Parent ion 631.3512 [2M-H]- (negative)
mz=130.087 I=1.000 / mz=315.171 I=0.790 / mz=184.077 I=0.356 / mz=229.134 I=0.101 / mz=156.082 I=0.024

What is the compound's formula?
C18H24N2O3
Key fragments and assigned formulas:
315.171 C18H23N2O3-; 184.077 C12H10NO-; 130.087 C6H12NO2-
How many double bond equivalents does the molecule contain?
8
What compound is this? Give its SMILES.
CCc1cccc2c(CC(=O)N(CC)CC(C)C(=O)O)c[nH]c12
Compound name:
3-[N-ethyl-2-(7-ethyl-1H-indol-3-yl)acetamido]-2-methylpropanoic acid
MS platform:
Bruker timsTOF Pro 2
Energy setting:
40 eV
CCS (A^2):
242.7
